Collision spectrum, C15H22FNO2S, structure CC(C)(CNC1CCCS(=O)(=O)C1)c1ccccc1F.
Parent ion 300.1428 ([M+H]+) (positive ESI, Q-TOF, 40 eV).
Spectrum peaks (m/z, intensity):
DOMINANT at m/z 109.046 [C7H6F+].
INTERMEDIATE at m/z 123.061 [C8H8F+],133.033 [C5H9O2S+],150.059 [C5H12NO2S+].
MINOR at m/z 83.030.
